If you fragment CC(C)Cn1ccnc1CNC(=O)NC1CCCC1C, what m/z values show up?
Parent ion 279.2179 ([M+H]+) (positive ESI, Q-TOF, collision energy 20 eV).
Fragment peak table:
137.108;69 C8H13N2+
154.134;90 C8H16N3+
180.114;100 C9H14N3O+
279.219;20 C15H27N4O+
CCS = 173.5
